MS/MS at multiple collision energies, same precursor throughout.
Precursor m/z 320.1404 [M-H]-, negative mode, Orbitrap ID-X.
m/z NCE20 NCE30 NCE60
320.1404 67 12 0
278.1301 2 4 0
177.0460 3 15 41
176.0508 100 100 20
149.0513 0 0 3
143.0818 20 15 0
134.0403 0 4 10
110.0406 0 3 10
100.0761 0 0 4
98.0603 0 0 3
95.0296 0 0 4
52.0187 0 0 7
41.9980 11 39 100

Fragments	134.0403 C8H5FN-; 41.9980 CNO-
Formula	C16H20FN3O3
Smiles	C1(NC(=O)N2CCC(O)CC2)CC(=O)N(c2cccc(F)c2)C1
